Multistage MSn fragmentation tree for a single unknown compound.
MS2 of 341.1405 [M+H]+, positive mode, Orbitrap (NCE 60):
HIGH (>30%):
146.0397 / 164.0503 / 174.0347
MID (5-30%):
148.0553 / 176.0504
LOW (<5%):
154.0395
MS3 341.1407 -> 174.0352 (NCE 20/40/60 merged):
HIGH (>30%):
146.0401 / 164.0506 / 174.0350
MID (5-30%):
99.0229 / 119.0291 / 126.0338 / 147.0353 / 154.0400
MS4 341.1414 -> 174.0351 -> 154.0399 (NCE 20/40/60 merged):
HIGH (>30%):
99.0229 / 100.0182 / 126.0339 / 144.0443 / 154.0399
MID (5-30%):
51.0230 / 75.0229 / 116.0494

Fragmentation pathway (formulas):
C18H18FN4O2+ -(C8H13N3O)-> C10H5FNO+
FORMULA	C18H17FN4O2
SMILES	Cc1nc(C2CCCCN2C(=O)c2cnc3ccc(F)cc3c2)no1
